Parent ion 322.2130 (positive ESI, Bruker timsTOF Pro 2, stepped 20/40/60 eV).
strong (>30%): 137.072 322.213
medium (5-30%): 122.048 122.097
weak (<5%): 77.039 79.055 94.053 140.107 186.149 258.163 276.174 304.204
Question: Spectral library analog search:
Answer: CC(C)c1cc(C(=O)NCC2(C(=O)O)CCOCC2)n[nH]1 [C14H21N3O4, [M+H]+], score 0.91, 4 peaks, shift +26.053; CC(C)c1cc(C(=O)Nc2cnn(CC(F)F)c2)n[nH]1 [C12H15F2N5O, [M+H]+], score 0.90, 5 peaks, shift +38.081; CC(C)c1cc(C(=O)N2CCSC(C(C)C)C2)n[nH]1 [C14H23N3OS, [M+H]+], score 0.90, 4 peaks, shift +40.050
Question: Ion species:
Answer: [M+H]+
Question: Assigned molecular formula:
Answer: C17H27N3O3
Question: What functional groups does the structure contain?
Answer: amide, alcohol, piperidine, pyrazole
Question: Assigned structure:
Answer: CCOC1CC(O)C12CCN(C(=O)c1cc(C(C)C)[nH]n1)CC2
